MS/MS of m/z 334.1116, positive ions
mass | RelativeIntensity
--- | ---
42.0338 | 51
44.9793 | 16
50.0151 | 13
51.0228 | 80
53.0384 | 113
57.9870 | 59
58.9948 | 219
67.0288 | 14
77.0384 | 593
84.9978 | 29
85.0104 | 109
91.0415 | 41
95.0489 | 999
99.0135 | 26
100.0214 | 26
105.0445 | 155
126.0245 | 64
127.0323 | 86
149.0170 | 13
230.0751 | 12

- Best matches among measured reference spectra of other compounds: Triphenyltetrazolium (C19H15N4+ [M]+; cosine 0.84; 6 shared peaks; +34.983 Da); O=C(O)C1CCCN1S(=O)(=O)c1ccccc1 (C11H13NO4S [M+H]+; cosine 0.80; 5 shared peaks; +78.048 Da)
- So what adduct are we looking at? [M]+
- Proposed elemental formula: C18H16N5S+
- Structure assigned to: Thiazolyl Blue cation
- Elucidated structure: n1c(-c2ccccc2)n[n+](-c2nc(C)c(C)s2)n1-c1ccccc1
- Which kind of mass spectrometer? Orbitrap ID-X
- Energy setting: NCE 60%
